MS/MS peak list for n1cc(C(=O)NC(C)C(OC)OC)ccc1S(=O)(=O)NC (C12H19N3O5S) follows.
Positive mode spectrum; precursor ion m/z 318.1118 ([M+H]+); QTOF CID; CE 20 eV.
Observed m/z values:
| m/z | rel. int. | ion |
|---|---|---|
| 135.0558 | 5 |  |
| 191.0821 | 9 | C10H11N2O2+ |
| 199.0177 | 13 | C7H7N2O3S+ |
| 209.0931 | 3 | C10H13N2O3+ |
| 254.0592 | 8 | C10H12N3O3S+ |
| 286.0863 | 100 | C11H16N3O4S+ |
| 318.1127 | 36 | C12H20N3O5S+ |
